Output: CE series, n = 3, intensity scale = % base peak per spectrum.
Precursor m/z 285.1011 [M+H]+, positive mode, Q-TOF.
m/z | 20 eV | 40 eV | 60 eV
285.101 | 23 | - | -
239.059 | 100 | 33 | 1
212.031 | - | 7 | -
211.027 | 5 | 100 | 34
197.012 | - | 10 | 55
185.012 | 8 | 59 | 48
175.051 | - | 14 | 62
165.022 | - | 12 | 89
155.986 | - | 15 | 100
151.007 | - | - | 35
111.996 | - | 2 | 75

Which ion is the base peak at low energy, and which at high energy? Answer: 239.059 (C11H12ClN2O2+) and 155.986 (C6H3ClNO2+), respectively.
Fragments	239.059 C11H12ClN2O2+, 211.027 C9H8ClN2O2+, 197.012 C8H6ClN2O2+, 185.012 C7H6ClN2O2+, 175.051 C9H7N2O2+, 165.022 C8H6ClN2+, 155.986 C6H3ClNO2+, 151.007 C7H4ClN2+
Formula	C13H17ClN2O3
Smiles	CCOC1CCCN(c2ncc(C(=O)O)cc2Cl)C1
